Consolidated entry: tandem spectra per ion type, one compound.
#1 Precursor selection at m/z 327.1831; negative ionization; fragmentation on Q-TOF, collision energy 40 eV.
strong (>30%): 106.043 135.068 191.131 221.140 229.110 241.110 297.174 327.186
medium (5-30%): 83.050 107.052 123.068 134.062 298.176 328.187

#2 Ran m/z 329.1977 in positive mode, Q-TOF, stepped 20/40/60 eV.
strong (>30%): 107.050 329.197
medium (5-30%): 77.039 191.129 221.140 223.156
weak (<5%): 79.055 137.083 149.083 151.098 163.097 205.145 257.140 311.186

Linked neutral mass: 328.1904 from 327.1831 as [M-H]-; 328.1904 from 329.1977 as [M+H]+
- Give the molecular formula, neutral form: C18H24N4O2
- Fragment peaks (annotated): from the [M-H]- precursor, 297.174 C17H21N4O-, 229.110 C12H13N4O-, 221.140 C11H17N4O-, 191.131 C10H15N4-, 135.068 C6H7N4-
- Structure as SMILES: C1CC(CO)CN(c2cc(N(C)Cc3cccc(O)c3)ncn2)C1
